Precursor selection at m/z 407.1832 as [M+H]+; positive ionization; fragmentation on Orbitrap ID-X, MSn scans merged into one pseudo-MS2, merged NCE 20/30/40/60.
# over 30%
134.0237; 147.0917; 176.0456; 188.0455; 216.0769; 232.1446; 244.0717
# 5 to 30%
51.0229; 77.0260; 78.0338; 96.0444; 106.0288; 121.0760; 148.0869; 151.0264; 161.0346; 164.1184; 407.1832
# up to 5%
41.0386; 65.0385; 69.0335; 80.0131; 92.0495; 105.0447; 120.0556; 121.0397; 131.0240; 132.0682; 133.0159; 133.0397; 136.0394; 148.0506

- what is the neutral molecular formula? C21H22N6O3
- Annotated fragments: 244.0717 C12H10N3O3+, 216.0769 C11H10N3O2+, 188.0455 C9H6N3O2+, 176.0456 C8H6N3O2+, 147.0917 C9H11N2+
- Ontology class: Organoheterocyclic compounds > Diazinanes > Piperazines
- Output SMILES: O=C(CCCn1ncn2c(cc3occc32)c1=O)N1CCN(c2ccccn2)CC1
- Identify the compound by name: 7-{4-OXO-4-[4-(2-PYRIDYL)PIPERAZINO]BUTYL}FURO[2',3':4,5]PYRROLO[1,2-D][1,2,4]TRIAZIN-8(7H)-ONE
